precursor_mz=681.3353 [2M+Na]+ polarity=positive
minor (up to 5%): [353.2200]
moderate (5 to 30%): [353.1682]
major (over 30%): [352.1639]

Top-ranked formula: C18H23N3O3
Fragmentation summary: 352.1639 C18H23N3NaO3+
Instrument: Bruker timsTOF Pro 2
Energy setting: 40 eV
CCS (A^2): 260.1
